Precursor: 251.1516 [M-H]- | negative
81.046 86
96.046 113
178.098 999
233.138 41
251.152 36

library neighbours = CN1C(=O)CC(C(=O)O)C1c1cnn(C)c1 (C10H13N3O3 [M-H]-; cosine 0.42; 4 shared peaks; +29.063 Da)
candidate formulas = C12H20N4O2 (+1.0 ppm), C7H21ClN8 (+4.4 ppm), C10H25N2O3P (-5.6 ppm), C11H25ClN2O2 (-6.3 ppm); 6 CHNOPSFCl formulas within 10 ppm
formula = C12H20N4O2
fragments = 178.098 C9H12N3O-; 96.046 C5H6NO-; 81.046 C4H5N2-
smiles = CNC(=O)CC1(O)CCCN(Cc2cc[nH]n2)C1
instrument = Bruker timsTOF Pro 2
collision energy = 20 eV
ccs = 155.2
